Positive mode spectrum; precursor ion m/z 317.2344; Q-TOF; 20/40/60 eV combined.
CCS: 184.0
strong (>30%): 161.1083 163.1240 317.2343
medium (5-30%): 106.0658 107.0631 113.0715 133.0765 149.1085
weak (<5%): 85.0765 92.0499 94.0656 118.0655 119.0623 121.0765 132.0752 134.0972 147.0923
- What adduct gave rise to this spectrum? [M+H]+
- Elemental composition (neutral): C18H28N4O
- Report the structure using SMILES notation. C1CCCN1c1ccc(CN2CCNC(=O)C2CC(C)C)cn1
